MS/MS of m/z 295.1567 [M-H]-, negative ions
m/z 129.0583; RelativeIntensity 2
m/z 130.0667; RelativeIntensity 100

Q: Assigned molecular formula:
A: C17H20N4O
Q: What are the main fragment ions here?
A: 130.0667 C9H8N-
Q: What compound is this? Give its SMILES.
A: c1nccn1CC(C)CNC(=O)c1c(C)[nH]c2ccccc12
Q: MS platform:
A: Bruker timsTOF Pro 2
Q: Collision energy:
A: 40 eV
Q: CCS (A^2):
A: 176.0
